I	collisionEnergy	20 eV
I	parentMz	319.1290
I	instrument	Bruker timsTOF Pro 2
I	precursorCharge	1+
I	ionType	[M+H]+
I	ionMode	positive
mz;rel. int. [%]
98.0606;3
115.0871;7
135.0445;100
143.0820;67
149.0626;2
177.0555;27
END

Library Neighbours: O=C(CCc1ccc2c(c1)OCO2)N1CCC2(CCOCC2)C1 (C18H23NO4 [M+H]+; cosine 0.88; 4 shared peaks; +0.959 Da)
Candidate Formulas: C16H18N2O5 (+0.5 ppm), C16H24ClFOS (-1.0 ppm), C11H21F3N2O3S (-2.4 ppm), C19H17F3O (-4.5 ppm), C9H23FN4O3S2 (+6.8 ppm); 56 CHNOPSFCl formulas within 10 ppm
Formula: C16H18N2O5
Diagnostic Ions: 135.0445 = methylenedioxybenzyl or methoxybenzoyl
Smiles: CCN(C(=O)CCc1ccc2c(c1)OCO2)C1CC(=O)NC1=O
